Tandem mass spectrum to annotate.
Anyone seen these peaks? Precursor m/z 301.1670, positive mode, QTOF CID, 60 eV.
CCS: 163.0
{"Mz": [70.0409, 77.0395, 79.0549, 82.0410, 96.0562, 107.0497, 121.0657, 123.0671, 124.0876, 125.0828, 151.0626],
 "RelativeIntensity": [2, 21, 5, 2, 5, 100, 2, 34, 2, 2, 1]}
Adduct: [M+H]+
Neutral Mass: 300.1586
Fragments: 123.0671 C5H7N4+, 107.0497 C7H7O+, 96.0562 C4H6N3+, 79.0549 C6H7+, 77.0395 C6H5+
Diagnostic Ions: 107.0497 = hydroxybenzyl; 77.0395 = phenyl
Formula: C16H20N4O2
Rdbe: 9
Smiles: n1cnc2n1CCN(C(=O)C(C)(C)Cc1ccc(O)cc1)C2
Name: 3-(4-hydroxyphenyl)-2,2-dimethyl-1-{5H,6H,7H,8H-[1,2,4]triazolo[1,5-a]pyrazin-7-yl}propan-1-one
